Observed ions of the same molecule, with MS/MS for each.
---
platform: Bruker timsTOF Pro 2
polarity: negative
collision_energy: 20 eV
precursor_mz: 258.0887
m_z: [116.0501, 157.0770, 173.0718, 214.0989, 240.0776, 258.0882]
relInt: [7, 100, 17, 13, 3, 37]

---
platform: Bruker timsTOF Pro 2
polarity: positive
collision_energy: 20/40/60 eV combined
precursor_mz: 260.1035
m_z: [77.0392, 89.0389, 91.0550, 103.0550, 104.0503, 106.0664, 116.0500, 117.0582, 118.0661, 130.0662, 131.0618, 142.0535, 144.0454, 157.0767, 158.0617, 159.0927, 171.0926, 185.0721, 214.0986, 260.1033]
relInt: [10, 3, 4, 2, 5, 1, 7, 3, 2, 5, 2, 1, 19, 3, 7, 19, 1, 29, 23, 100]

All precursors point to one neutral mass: 259.0960 from 258.0887 as [M-H]-, 259.0962 from 260.1035 as [M+H]+.
{"formula": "C13H13N3O3", "fragments": "from the [M+H]+ precursor, 214.0986 C12H12N3O+; 185.0721 C11H9N2O+; 159.0927 C10H11N2+; 77.0392 C6H5+", "smiles": "Cc1nn(-c2ccccc2)cc1C(=O)NCC(=O)O"}
